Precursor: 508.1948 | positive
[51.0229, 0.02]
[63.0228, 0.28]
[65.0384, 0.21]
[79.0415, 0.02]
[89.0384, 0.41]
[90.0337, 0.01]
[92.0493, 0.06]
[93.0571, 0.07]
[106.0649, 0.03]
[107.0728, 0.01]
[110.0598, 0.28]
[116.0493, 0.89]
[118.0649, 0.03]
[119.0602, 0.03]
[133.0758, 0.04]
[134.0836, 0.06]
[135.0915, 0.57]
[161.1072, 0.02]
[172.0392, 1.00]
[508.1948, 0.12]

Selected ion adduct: [M+H]+. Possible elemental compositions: C15H33ClF2N9O2PS (+0.6 ppm), C14H31F5N5O7P (-1.2 ppm), C27H24F3N5O2 (-1.4 ppm), C22H30N5O7P (-1.5 ppm), C21H29ClF3N5O4 (+3.0 ppm); 153 CHNOPSFCl formulas within 5 ppm. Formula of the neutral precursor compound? C27H24F3N5O2. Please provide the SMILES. O=C(Nc1cc(C(F)(F)F)ccc1N1CCN(Cc2ccccn2)CC1)c1ccc(-c2ccncc2)o1. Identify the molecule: SPHINX31. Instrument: Orbitrap ID-X, MSn scans merged into one pseudo-MS2. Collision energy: stepped or merged NCE 20/40/45/60.
